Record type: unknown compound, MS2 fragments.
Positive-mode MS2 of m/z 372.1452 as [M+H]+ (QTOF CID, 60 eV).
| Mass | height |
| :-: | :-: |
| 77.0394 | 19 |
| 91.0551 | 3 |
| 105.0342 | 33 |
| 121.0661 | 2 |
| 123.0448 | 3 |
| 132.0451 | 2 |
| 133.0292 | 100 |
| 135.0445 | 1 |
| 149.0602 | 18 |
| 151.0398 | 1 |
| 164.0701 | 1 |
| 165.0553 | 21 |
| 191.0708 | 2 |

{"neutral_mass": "371.1369", "precursor_ion": "C20H22NO6+", "fragments": "165.0553 C9H9O3+; 133.0292 C8H5O2+; 105.0342 C7H5O+", "diagnostic_ions": "105.0342 = benzoyl; 91.0551 = benzyl/tropylium; 77.0394 = phenyl", "formula": "C20H21NO6", "rdbe": "11", "groups": "carboxylic acid, amide, methoxy, benzene ring", "smiles": "COc1ccc(CNC(=O)CCc2ccc3c(c2)OCCO3)cc1C(=O)O"}
